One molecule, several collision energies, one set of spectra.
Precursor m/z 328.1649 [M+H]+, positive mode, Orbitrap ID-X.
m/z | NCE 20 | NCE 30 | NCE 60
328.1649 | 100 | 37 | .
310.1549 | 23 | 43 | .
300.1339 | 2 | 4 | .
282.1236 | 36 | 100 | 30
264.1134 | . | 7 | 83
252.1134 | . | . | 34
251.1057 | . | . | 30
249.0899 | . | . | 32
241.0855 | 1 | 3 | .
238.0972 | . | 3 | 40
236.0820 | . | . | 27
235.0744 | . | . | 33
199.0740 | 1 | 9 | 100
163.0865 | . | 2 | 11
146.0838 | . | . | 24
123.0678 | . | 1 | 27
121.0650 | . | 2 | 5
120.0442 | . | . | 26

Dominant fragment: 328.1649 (C18H22N3O3+) at low energy, 199.0740 (C11H9N3O+) at high energy.
Suggest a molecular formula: C18H21N3O3. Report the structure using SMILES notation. CCOc1ccccc1NC(=O)c1cc(C2CCOCC2)ncn1.
